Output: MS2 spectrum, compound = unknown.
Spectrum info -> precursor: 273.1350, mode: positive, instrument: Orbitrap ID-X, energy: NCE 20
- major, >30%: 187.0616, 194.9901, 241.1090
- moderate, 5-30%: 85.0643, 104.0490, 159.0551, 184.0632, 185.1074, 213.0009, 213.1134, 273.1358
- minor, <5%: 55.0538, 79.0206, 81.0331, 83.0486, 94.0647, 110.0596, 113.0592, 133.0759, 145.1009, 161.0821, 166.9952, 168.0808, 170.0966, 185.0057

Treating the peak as [M+H]+ leaves a neutral of 273.1350 - 1.0073 = 272.1277 Da.
How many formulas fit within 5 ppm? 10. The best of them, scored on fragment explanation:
C6H18ClFN8O +0.4 ppm, 53%
C14H16N4O2 +1.5 ppm, 69%
C10H21FO7 +2.2 ppm, 46%
C11H17FN4O3 -2.7 ppm, 48%
C14H24OS2 +3.2 ppm, 47%
The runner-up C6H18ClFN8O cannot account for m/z 213.1134, which C14H16N4O2 explains as C12H13N4+.
Record: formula C14H16N4O2; mass accuracy +1.5 ppm; RDBE 9; chosen by fragment support.
Fragment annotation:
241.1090 C13H13N4O+, loss of methanol (CH4O)
213.1134 C12H13N4+, loss of C2H4O2
187.0616 C9H7N4O+, loss of C5H10O
85.0643 C5H9O+, loss of C9H8N4O
81.0331 C5H5O+, loss of C9H12N4O
These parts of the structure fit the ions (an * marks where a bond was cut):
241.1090 *C(C(=O)Nc1cn(-c2ccccc2)nn1)C1CC1
187.0616 *C(=O)Nc1cn(-c2ccccc2)nn1
85.0643 *C(OC)C1CC1
81.0331 *C(=O)C(*)C1CC1
The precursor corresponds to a C14H16N4O2 species with structure COC(C(=O)Nc1cn(-c2ccccc2)nn1)C1CC1.
